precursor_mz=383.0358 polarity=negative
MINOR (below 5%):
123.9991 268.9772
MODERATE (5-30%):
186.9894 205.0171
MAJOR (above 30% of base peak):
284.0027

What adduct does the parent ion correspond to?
[M+HCOO]-
Which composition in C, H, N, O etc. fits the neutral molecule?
C12H13F3N2O2S2
Single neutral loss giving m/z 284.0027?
C4H5NO2
How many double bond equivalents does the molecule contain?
6
Detected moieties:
nitrile, sulfonamide, thioether, benzene ring, trifluoromethyl
Give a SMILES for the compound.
CSc1ccc(S(=O)(=O)N(CCC#N)CC(F)(F)F)cc1
Instrument:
Bruker timsTOF Pro 2
CE:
stepped 20/40/60 eV
CCS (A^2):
174.1
